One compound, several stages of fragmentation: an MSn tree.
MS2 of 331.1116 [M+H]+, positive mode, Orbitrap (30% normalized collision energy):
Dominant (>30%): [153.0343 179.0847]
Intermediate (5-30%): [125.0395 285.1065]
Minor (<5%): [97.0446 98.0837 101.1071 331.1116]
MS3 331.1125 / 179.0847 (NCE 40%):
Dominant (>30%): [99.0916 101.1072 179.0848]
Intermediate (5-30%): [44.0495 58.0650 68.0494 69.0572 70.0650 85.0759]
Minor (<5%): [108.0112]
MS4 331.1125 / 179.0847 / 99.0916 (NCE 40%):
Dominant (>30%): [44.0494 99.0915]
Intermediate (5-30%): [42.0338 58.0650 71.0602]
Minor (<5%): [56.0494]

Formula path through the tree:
C14H20FN2O4S+, minus C8H5FO2 gives C6H15N2O2S+, minus CH4O2S gives C5H11N2+
Which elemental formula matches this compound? C14H19FN2O4S. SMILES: CS(=O)(=O)N1CCCN(C(C(=O)O)c2ccc(F)cc2)CC1.
